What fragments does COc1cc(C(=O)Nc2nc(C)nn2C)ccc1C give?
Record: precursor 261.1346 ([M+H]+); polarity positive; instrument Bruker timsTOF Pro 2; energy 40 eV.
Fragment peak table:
strong (>30%): 91.055 [C7H7+] 121.065 [C8H9O+] 149.060 [C9H9O2+]
medium (5-30%): 77.040 [C6H5+] 93.070 [C7H9+] 106.042
weak (<5%): 105.034 [C7H5O+] 139.062 [C5H7N4O+]
CCS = 162.6
